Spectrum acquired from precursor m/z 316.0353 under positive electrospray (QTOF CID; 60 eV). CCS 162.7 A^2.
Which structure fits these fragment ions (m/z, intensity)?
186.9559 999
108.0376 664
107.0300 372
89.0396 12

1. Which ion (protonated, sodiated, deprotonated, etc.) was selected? [M+H]+
2. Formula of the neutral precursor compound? C13H15BrFNO2
3. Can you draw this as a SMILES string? O=C(O)C1CCCN(Cc2cc(Br)ccc2F)C1
